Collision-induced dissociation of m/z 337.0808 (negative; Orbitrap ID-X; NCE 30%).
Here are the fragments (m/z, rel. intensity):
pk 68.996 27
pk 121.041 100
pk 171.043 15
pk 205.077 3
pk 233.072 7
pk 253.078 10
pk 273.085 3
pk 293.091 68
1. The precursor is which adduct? [M-H]-
2. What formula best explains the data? C16H13F3N2O3
3. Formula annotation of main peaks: 293.091 C15H12F3N2O-; 253.078 C15H10FN2O-; 233.072 C15H9N2O-; 171.043 C9H6F3-; 121.041 C6H5N2O-; 68.996 CF3-
4. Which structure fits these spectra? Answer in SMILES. O=C(O)c1ccc(C(=O)NC(CC(F)(F)F)c2ccccc2)nc1
